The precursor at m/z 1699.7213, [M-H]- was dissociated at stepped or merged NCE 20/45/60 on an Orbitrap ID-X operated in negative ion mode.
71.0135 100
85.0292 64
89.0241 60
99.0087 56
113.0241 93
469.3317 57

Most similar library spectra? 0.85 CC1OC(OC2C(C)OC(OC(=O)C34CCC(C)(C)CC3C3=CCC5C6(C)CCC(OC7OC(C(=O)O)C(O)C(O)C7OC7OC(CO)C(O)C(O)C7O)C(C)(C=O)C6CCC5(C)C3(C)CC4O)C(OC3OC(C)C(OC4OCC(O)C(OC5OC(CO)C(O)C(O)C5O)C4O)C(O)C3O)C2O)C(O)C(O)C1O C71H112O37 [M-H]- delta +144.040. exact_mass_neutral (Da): 1700.7305. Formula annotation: C77H120O41. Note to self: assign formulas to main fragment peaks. 113.0241 C5H5O3-; 99.0087 C4H3O3-; 89.0241 C3H5O3-; 85.0292 C4H5O2-; 71.0135 C3H3O2-. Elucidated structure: C1CC2(C)C(CC=C3C4CC(C)(C)CCC4(C(=O)OC4OC(C)C(OC(C)=O)C(O)C4OC4OC(C)C(OC5OCC(O)C(OC6OCC(O)C(O)C6O)C5O)C(OC5OC(CO)C(O)C(O)C5O)C4O)CCC32C)C2(C)CCC(OC3OC(C(=O)O)C(O)C(OC4OCC(O)C(O)C4O)C3OC3OC(CO)C(O)C(O)C3O)C(C)(C=O)C12.
